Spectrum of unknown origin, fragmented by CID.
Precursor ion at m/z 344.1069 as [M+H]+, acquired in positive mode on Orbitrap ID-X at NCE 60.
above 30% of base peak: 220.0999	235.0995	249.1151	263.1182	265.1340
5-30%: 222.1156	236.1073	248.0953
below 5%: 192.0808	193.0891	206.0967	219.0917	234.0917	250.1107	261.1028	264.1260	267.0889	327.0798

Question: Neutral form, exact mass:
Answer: 343.0991
Question: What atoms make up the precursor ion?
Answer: C17H18N3O3S+
Question: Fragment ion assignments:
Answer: 265.1340 C17H17N2O+; 263.1182 C17H15N2O+; 249.1151 C17H15NO+; 235.0995 C16H13NO+; 222.1156 C15H14N2+
Question: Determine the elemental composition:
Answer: C17H17N3O3S
Question: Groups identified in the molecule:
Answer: methoxy, sulfonamide, benzene ring, pyridine
Question: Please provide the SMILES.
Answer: COc1ccc2c(-c3ccc(CNS(N)(=O)=O)cc3)ccnc2c1
Question: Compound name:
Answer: Enpp-1-IN-1
